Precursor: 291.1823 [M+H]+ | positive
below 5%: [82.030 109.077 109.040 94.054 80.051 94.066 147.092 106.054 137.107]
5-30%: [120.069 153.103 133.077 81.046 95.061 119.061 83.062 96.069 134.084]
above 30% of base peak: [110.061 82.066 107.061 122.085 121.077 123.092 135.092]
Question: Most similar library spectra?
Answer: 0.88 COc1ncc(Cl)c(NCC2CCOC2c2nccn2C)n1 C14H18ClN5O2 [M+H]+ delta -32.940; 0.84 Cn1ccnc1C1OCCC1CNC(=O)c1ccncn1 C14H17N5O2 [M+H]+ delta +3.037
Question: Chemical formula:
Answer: C15H22N4O2
Question: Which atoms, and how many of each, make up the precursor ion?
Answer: C15H23N4O2+
Question: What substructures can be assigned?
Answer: secondary amine, imidazole
Question: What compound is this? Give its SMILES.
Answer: CCc1ncc(CNCC2CCOC2c2nccn2C)o1
Question: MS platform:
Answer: Bruker timsTOF Pro 2
Question: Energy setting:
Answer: 60 eV
Question: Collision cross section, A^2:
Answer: 167.6
